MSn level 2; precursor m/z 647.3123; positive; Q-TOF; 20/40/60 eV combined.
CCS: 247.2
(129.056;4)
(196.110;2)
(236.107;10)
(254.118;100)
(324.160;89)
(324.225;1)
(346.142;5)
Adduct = [2M+H]+
Formula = C20H21NO3
Fragments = 324.160 C20H22NO3+, 254.118 C16H16NO2+, 236.107 C16H14NO+, 129.056 C6H9O3+
Groups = ester, amide, benzene ring
Smiles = c12ccccc1N(C(=O)COC(=O)C(C)C)c1ccccc1CC2
